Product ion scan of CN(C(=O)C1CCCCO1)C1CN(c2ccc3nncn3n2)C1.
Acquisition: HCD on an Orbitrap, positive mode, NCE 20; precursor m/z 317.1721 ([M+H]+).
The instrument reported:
HIGH: 317.172 [C15H21N6O2+]. MID: 85.065 [C5H9O+]	148.062 [C6H6N5+]	174.078 [C8H8N5+]. LOW: 176.093 [C8H10N5+]	197.129 [C10H17N2O2+].
